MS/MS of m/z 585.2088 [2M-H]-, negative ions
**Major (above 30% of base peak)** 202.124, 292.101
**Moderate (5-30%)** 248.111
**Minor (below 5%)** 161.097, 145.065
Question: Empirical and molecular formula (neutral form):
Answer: C15H19NO3S
Question: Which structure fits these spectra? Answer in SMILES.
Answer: Cc1cccc(CCC(=O)NC2(C(=O)O)CCSC2)c1
Question: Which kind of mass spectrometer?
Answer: Bruker timsTOF Pro 2
Question: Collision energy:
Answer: 20/40/60 eV combined
Question: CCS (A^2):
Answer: 237.5
